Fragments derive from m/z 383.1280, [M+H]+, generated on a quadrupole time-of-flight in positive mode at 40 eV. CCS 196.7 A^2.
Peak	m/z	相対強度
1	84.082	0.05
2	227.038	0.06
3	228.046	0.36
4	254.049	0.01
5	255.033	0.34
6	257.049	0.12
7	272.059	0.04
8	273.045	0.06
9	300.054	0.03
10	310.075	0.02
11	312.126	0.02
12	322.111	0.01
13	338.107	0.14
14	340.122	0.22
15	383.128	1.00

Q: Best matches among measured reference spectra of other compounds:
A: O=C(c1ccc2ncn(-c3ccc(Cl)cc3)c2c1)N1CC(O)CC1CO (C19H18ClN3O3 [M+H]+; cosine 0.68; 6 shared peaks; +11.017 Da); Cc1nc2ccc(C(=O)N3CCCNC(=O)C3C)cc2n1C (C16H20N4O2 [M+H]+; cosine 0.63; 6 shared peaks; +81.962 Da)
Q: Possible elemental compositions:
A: C14H24Cl2F4N2O (+1.4 ppm), C14H20F6O5 (-2.0 ppm), C20H19ClN4O2 (+2.8 ppm), C15H24F2N2O3S2 (+2.8 ppm), C10H23ClN10S2 (-7.8 ppm); 147 CHNOPSFCl formulas within 10 ppm
Q: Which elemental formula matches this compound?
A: C20H19ClN4O2
Q: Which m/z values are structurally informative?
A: 84.082 = tetrahydropyridinium (piperidine type)
Q: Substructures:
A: amide, benzene ring, piperidine, imidazole, aryl chloride
Q: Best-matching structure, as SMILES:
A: NC(=O)C1CCCCN1C(=O)c1ccc2ncn(-c3ccc(Cl)cc3)c2c1
